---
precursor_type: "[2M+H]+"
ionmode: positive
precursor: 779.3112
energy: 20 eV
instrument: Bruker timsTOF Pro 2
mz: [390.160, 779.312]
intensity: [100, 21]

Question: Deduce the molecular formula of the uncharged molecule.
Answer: C18H23N5O3S
